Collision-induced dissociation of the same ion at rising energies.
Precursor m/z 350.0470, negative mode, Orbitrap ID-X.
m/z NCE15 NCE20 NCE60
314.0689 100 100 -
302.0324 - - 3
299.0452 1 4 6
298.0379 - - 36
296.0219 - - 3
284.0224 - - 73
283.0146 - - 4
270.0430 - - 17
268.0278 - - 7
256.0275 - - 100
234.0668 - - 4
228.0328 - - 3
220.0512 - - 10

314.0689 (C16H13ClN3O2-) dominates at low energy and 256.0275 (C13H7ClN3O-) at high energy.
adduct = [M+Cl]-
fragments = 314.0689 C16H13ClN3O2-, 298.0379 C15H9ClN3O2-, 284.0224 C14H7ClN3O2-, 270.0430 C14H9ClN3O-, 256.0275 C13H7ClN3O-
formula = C16H14ClN3O2
class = Benzodiazines
smiles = COc1cc2ncnc(Nc3cccc(Cl)c3)c2cc1OC
name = Tyrphostin
